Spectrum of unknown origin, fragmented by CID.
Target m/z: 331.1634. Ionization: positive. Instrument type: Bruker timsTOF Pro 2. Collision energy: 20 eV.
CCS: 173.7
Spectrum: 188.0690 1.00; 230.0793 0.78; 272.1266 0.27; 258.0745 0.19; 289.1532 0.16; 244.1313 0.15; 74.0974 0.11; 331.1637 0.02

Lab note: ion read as [M+H]+, so M = 331.1634 - 1.0073 = 330.1561 Da.
formula_candidates=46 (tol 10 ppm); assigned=C16H21F3N2O2; error=+1.9 ppm; rdbe=6
Going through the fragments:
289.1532 C14H20F3N2O+, loss of ketene (C2H2O)
272.1266 C14H17F3NO+, loss of C2H5NO
258.0745 C12H11F3NO2+, loss of C4H11N
230.0793 C11H11F3NO+, loss of C5H11NO
188.0690 C9H9F3N+, loss of C7H13NO2
Pretty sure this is CC(=O)NC(C)(C(=O)NCC(C)C)c1cccc(C(F)(F)F)c1 - formula checks out as C16H21F3N2O2.
